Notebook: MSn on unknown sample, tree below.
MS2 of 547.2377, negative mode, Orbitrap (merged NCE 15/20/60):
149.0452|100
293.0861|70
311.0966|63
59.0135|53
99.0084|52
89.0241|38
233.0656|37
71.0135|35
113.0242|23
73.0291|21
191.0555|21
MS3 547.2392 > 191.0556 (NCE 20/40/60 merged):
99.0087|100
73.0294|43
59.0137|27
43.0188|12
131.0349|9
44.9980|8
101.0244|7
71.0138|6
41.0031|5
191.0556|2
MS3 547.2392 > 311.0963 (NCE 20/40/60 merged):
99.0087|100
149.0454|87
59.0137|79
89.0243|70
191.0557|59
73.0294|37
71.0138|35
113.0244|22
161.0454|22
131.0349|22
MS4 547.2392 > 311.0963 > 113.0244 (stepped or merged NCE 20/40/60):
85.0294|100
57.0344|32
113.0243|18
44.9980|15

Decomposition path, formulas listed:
C25H39O13- -(C18H28O7)-> C7H11O6-
C25H39O13- -(C14H20O3)-> C11H19O10- -(C6H14O7)-> C5H5O3-
{"adduct": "[M+HCOO]-", "formula": "C24H38O11", "smiles": "CC1=CC(=O)CC(C)(C)C1C=CC(C)OC1OC(CO)C(O)C(O)C1OC1OCC(O)(CO)C1O", "name": "Salvionoside B", "main_family": "Fabaceae"}
